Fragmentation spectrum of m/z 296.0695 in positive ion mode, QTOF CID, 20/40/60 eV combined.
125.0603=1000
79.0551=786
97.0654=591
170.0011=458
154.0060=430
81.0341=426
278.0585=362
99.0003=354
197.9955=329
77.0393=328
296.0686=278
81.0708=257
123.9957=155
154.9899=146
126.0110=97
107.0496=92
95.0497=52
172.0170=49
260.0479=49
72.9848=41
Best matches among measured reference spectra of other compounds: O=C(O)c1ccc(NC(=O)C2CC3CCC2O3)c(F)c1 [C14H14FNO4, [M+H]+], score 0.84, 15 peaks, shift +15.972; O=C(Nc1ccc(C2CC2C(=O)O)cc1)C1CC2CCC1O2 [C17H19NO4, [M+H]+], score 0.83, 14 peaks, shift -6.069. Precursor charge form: [M+H]+. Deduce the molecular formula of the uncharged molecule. C14H14ClNO4. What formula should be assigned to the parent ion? C14H15ClNO4+. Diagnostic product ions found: 77.0393 = phenyl. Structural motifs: carboxylic acid, amide, benzene ring, aryl chloride. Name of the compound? 3-chloro-5-{7-oxabicyclo[2.2.1]heptane-2-amido}benzoic acid. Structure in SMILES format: O=C(O)c1cc(Cl)cc(NC(=O)C2CC3CCC2O3)c1.
